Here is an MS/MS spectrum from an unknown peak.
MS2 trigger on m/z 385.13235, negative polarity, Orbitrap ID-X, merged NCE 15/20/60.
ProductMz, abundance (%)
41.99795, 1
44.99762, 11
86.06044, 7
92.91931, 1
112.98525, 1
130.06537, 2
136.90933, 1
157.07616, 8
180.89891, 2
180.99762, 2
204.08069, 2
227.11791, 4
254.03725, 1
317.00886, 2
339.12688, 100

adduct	[M+HCOO]-
formula	C20H21ClN2O
smiles	CC(C)C(=O)NCC(c1ccccc1Cl)c1c[nH]c2ccccc12
